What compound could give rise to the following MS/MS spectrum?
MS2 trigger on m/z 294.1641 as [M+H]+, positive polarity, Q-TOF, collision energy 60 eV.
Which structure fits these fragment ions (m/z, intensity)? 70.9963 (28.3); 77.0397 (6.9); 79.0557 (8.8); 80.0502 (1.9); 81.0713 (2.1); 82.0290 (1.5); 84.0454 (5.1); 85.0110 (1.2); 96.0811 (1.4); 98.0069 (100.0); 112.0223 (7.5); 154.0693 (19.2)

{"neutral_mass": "293.1562", "precursor_ion": "C15H24N3OS+", "fragments": "154.0693 C8H12NS+, 98.0069 C4H4NS+, 84.0454 C4H6NO+, 79.0557 C6H7+, 77.0397 C6H5+", "formula": "C15H23N3OS", "rdbe": "6", "groups": "urea, thiazole", "smiles": "C=CCN(CC=C)C(=O)NCc1csc(C(C)(C)C)n1"}
